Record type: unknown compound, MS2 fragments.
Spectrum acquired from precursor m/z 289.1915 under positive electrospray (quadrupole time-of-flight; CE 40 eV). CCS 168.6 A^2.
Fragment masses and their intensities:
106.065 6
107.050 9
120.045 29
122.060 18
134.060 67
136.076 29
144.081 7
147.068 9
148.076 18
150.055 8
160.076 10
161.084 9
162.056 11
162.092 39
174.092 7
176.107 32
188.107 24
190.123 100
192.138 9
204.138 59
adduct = [M+H]+
neutral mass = 288.1838
precursor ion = C17H25N2O2+
fragments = 204.138 C13H18NO+, 190.123 C12H16NO+, 188.107 C12H14NO+, 176.107 C11H14NO+, 162.092 C10H12NO+, 136.076 C8H10NO+, 134.060 C8H8NO+, 120.045 C7H6NO+
formula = C17H24N2O2
rdbe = 7
groups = amide; aniline nitrogen; benzene ring; piperidine
name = N-cyclopropyl-2-[2-(3-methylpiperidin-1-yl)phenoxy]acetamide
smiles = CC1CCCN(c2ccccc2OCC(=O)NC2CC2)C1
